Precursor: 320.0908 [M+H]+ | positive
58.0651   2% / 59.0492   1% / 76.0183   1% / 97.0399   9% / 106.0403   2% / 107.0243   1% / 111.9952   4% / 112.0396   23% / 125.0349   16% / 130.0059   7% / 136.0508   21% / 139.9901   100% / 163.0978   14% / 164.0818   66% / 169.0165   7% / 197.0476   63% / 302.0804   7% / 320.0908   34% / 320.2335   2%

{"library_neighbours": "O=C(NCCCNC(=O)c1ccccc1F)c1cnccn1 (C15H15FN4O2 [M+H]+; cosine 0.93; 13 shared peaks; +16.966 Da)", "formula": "C14H14ClN5O2", "rdbe": "10", "smiles": "O=C(NCCCNC(=O)c1cccnc1Cl)c1cnccn1", "instrument": "Orbitrap ID-X", "collision_energy": "NCE 20/30/60 merged"}
